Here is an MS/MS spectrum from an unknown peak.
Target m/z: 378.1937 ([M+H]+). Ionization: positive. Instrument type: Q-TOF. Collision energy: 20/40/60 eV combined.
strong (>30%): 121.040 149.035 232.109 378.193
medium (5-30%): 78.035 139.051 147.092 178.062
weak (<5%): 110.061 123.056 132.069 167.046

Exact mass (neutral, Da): 377.1852
Precursor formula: C21H24N5O2+
What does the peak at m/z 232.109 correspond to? C12H14N3O2+
Formula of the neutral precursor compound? C21H23N5O2
Suggested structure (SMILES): CCc1nc2ccccc2n1C1CCCN(C(=O)c2ccc(C(N)=O)cn2)C1
